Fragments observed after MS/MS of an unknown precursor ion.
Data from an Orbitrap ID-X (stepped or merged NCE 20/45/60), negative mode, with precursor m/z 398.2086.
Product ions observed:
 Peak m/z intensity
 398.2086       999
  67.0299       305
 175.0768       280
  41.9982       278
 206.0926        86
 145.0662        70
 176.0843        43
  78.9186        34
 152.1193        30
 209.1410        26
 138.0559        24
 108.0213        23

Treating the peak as [M-H]- leaves a neutral of 398.2086 + 1.0073 = 399.2159 Da.
Accurate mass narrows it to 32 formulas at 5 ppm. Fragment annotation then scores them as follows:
C22H29N3O4 +0.2 ppm, 97%
C15H29N9O2S -1.5 ppm, 97%
C17H30ClN7O2 +2.3 ppm, 97%
Tied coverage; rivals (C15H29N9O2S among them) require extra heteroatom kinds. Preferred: C22H29N3O4, +0.2 ppm, RDBE 10.
Assigned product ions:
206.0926 C10H12N3O2-, loss of C12H16O2
176.0843 C11H12O2-, loss of C11H16N3O2
175.0768 C11H11O2-, loss of C11H17N3O2
145.0662 C10H9O-, loss of C12H19N3O3
67.0299 C3H3N2-, loss of C19H25NO4
41.9982 CNO-, loss of C21H28N2O3; cyanate
Structure: COc1ccc(C2(C(=O)NC3CC(Cn4ccnc4)CC3O)CCOCC2)cc1 (C22H29N3O4).
